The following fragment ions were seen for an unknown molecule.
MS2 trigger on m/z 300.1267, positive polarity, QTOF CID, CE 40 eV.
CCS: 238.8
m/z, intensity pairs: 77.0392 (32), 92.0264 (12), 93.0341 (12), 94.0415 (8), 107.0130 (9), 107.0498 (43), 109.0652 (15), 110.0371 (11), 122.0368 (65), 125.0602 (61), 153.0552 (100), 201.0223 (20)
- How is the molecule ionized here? [M+H]+
- Deduce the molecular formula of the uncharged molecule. C14H21NO4S
- Groups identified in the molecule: methoxy, sulfonamide, benzene ring
- Best-matching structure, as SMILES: COc1ccc(S(=O)(=O)NC2CCCCC2)c(OC)c1
